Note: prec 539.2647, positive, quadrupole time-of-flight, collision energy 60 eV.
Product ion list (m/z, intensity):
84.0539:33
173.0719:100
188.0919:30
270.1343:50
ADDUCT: [2M+H]+
FORMULA: C14H15N5O
NAME: 4-[2-(4-methyl-4H-1,2,4-triazol-3-yl)morpholin-4-yl]benzonitrile
SMILES: Cn1cnnc1C1CN(c2ccc(C#N)cc2)CCO1
